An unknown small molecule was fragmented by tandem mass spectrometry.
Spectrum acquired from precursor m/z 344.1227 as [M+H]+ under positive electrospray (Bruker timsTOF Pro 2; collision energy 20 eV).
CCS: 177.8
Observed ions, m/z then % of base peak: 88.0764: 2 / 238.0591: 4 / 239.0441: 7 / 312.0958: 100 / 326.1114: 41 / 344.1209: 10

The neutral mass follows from [M+H]+ as 344.1227 - 1.0073 = 343.1154 Da.
Formula: C15H16F3N3O3, +3.1 ppm, RDBE 8 (one of 71 candidates at 10 ppm).
Annotated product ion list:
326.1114 C15H15F3N3O2+, loss of water (H2O)
312.0958 C14H13F3N3O2+, loss of methanol (CH4O)
239.0441 C13H7N2O3+, loss of C2H10F3N
238.0591 C11H7F3N3+, loss of C4H10O3
Interpreted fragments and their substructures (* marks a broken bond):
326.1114 *CC(COC)NC(=O)c1ccn(-c2cccc(C(F)(F)F)c2)n1
Taken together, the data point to COCC(CO)NC(=O)c1ccn(-c2cccc(C(F)(F)F)c2)n1 (C15H16F3N3O3).
